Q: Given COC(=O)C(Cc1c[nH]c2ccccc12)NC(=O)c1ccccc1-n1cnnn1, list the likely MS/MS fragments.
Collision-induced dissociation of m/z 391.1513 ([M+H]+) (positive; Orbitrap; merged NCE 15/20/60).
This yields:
```text
90.0334;20% <C6H4N+>
117.0443;22%
120.0803;11%
130.0648;15% <C9H8N+>
145.0393;62%
145.0518;12%
160.0754;53% <C10H10NO+>
162.0660;38%
166.0861;15% <C9H12NO2+>
167.0895;9%
170.0598;10% <C11H8NO+>
202.0860;100% <C12H12NO2+>
```
